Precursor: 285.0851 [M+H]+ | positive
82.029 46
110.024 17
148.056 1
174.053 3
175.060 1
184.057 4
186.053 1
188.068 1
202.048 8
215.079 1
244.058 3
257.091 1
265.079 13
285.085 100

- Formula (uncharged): C13H11F3N2O2
- Neutral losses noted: FH (hydrogen fluoride) to 265.079
- Functional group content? amide, benzene ring, aryl fluoride
- Resolved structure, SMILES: Cc1cc(C(=O)N(CC(F)F)c2ccc(F)cc2)on1
- MS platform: Bruker timsTOF Pro 2
- Energy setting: 20 eV
- CCS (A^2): 156.6
